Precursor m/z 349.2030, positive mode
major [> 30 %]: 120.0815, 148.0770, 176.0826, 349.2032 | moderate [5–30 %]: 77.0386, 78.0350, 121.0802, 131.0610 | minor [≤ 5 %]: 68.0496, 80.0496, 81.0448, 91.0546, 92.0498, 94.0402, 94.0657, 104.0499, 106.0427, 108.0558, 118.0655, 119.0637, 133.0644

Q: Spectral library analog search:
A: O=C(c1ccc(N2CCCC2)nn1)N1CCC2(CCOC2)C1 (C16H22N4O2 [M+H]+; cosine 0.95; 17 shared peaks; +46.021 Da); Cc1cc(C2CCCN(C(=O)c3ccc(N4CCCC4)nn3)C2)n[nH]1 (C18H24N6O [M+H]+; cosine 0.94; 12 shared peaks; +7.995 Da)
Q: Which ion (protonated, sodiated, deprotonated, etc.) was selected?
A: [M+H]+
Q: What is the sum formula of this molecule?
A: C21H24N4O
Q: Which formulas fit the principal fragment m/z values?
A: 176.0826 C9H10N3O+; 131.0610 C8H7N2+; 77.0386 C6H5+
Q: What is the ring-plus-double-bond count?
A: 12
Q: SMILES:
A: C1CCCN1c1ccc(C(=O)N2CC3(CCCC3)c3ccccc32)nn1
Q: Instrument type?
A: Bruker timsTOF Pro 2
Q: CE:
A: 20/40/60 eV combined
Q: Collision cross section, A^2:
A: 191.0
